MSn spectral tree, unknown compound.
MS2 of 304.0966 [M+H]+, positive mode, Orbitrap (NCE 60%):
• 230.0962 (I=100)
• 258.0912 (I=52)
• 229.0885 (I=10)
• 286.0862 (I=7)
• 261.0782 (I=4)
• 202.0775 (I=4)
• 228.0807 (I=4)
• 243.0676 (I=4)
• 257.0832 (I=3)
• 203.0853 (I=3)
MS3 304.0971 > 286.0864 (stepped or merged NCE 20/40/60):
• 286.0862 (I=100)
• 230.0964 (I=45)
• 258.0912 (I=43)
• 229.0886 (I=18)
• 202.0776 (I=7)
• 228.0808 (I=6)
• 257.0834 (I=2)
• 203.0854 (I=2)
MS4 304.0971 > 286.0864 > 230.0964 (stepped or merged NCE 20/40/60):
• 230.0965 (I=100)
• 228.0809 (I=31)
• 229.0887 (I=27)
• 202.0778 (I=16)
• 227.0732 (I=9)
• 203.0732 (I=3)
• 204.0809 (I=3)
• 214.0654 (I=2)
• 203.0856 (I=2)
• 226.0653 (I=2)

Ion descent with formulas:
C19H14NO3+ -(H2O)-> C19H12NO2+ -(C2O2)-> C17H12N+
Formula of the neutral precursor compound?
C19H13NO3
Inferred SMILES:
Cc1ccc2cc(-c3nc4ccccc4cc3C(=O)O)oc2c1
